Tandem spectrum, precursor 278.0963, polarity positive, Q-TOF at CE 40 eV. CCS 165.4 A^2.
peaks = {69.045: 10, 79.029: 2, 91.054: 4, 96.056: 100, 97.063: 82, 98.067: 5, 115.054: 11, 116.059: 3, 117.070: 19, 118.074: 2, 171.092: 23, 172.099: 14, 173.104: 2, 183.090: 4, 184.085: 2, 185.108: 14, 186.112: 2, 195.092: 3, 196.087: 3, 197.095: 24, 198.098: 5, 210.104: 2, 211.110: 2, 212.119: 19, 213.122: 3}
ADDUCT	[M+H]+
FORMULA	C13H15N3O2S
SMILES	Cn1ccc(NS(=O)(=O)c2ccc3c(c2)CCC3)n1
NAME	N-(1-methyl-1H-pyrazol-3-yl)-2,3-dihydro-1H-indene-5-sulfonamide
